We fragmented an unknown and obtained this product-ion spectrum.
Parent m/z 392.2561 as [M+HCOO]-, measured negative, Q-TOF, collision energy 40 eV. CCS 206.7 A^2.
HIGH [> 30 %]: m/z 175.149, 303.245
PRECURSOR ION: C21H34N3O4-
FRAGMENTS: 303.245 C19H31N2O-, 175.149 C13H19-
FORMULA: C20H33N3O2
RDBE: 6
GROUPS: amide, urea, benzene ring
SMILES: Cc1cc(C(C)(C)C)cc(C)c1CCNC(=O)C(NC(N)=O)C(C)C
